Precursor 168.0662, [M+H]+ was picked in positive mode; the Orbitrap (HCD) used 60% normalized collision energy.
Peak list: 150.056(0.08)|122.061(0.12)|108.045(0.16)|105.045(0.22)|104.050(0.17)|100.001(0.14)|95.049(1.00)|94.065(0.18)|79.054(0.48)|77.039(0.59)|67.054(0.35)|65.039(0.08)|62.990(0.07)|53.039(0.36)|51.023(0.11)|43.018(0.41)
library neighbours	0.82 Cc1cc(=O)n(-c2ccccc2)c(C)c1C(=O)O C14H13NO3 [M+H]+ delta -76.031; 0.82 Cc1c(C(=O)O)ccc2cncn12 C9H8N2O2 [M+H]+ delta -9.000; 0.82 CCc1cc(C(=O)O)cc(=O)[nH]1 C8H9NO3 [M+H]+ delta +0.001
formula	C8H9NO3
smiles	Cc1cc(=O)[nH]c(C)c1C(=O)O
